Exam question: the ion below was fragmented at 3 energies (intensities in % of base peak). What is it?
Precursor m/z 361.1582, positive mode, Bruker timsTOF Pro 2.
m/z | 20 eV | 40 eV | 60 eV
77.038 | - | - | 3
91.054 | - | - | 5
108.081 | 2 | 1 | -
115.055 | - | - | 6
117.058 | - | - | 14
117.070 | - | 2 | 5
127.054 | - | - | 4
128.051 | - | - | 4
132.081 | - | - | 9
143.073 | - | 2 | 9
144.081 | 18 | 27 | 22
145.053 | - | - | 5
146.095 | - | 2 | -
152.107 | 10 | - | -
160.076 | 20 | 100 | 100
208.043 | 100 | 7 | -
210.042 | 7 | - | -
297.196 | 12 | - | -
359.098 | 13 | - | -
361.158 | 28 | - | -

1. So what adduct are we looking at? [M+H]+
2. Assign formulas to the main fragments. 208.043 C10H10NO2S+; 144.081 C10H10N+; 117.058 C8H7N+
3. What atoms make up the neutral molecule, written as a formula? C19H24N2O3S
4. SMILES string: c1ccc2c(S(=O)(=O)N3CC4(CCCO4)C3C3CC3)c(C)n(C)c2c1
